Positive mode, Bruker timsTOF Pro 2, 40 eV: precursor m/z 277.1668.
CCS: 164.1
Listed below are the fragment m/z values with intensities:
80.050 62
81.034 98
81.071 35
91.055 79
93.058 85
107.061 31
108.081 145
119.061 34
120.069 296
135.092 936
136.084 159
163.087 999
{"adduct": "[M+H]+", "neutral_mass": "276.1586", "precursor_ion": "C14H21N4O2+", "fragments": "163.087 C9H11N2O+, 135.092 C8H11N2+, 120.069 C7H8N2+, 119.061 C7H7N2+, 107.061 C6H7N2+, 93.058 C6H7N+, 81.034 C5H5O+, 80.050 C5H6N+", "formula": "C14H20N4O2", "rdbe": "7", "groups": "amide; lactam; pyrimidine", "smiles": "CCc1ncnc(CC)c1C(=O)NCC1CNC(=O)C1", "name": "4,6-diethyl-N-[(5-oxopyrrolidin-3-yl)methyl]pyrimidine-5-carboxamide"}
